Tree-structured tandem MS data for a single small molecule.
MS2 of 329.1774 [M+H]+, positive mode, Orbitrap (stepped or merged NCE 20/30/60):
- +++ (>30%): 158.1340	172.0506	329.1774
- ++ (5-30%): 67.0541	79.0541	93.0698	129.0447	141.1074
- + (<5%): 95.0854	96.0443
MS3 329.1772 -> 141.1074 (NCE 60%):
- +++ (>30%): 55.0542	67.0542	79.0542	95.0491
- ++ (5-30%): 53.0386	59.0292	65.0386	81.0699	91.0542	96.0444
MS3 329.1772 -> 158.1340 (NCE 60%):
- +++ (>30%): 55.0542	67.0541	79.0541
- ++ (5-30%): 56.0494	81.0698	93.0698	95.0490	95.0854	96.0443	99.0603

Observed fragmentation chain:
C18H22FN4O+ -(C9H8N4O)-> C9H14F+
C18H22FN4O+ -(C9H5N3O)-> C9H17FN+
Formula	C18H21FN4O
Smiles	C1CC2CC(CCF)CC1N2C(=O)Nc1cc2ccccc2nn1
